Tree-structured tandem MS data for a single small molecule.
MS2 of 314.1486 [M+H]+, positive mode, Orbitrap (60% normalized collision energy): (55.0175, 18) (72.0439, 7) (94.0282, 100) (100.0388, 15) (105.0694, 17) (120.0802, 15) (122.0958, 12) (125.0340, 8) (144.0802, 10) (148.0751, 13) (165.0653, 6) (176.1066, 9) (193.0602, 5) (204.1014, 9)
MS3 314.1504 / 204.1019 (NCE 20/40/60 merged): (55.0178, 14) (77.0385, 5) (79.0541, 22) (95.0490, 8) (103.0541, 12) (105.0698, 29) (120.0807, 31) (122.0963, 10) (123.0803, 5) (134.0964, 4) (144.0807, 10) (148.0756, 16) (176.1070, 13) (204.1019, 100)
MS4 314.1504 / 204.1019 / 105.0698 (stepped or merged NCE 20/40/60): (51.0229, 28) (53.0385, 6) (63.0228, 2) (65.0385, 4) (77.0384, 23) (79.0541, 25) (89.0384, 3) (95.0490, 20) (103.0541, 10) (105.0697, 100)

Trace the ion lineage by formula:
C17H20N3O3+, minus C5H6N2O gives C12H14NO2+, minus C4H5NO2 gives C8H9+
FORMULA	C17H19N3O3
SMILES	Cc1ccc(NC(=O)CCC(=O)NN=Cc2ccco2)c(C)c1
NAME	N-(2,4-dimethylphenyl)-4-[2-(2-furylmethylene)hydrazino]-4-oxobutanamide
